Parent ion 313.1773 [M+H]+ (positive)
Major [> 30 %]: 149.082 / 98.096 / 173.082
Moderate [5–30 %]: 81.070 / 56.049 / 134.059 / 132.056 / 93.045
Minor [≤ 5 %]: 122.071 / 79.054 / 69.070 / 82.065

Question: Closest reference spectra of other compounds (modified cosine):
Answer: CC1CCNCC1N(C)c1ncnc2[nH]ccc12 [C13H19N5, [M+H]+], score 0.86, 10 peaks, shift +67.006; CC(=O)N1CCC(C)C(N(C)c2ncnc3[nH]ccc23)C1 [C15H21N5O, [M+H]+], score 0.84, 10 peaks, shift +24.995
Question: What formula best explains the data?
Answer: C16H20N6O
Question: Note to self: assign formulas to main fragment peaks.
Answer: 173.082 C9H9N4+, 149.082 C7H9N4+, 134.059 C6H6N4+, 132.056 C7H6N3+, 98.096 C6H12N+, 93.045 C5H5N2+, 81.070 C6H9+, 56.049 C3H6N+
Question: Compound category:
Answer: Piperidines / N-acylpiperidines
Question: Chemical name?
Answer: Tofacitinib
Question: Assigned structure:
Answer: CC1CCN(C(=O)CC#N)CC1N(C)c1ncnc2[nH]ccc12
Question: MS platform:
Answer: Orbitrap ID-X
Question: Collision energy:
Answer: NCE 60%
